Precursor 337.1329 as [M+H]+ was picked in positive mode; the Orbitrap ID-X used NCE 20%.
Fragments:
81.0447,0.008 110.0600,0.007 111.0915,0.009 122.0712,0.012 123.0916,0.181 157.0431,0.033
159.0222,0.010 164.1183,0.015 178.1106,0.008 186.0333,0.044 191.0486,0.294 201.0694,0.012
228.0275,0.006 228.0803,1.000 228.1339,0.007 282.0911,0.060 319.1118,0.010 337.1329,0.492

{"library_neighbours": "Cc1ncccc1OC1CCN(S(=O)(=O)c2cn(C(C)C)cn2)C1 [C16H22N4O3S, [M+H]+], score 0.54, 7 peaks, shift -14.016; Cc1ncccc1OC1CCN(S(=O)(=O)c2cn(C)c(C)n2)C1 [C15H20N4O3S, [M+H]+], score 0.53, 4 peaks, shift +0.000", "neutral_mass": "336.1256", "candidate_formulas": "C15H20N4O3S (0.0 ppm), C16H26Cl2O3 (-0.8 ppm), C17H21ClF4 (-3.5 ppm), C8H23ClFN6O3P (+4.3 ppm), C12H18F6N2O2 (-4.8 ppm); 31 CHNOPSFCl formulas within 5 ppm", "formula": "C15H20N4O3S", "fragments": "228.0803 C9H14N3O2S+, 186.0333 C6H8N3O2S+, 157.0431 C6H9N2OS+, 123.0916 C7H11N2+", "groups": "sulfonamide; pyridine; imidazole", "name": "2-methyl-4-[(1-{[1-(propan-2-yl)-1H-imidazol-4-yl]sulfonyl}azetidin-3-yl)oxy]pyridine", "smiles": "Cc1cc(OC2CN(S(=O)(=O)c3cn(C(C)C)cn3)C2)ccn1"}
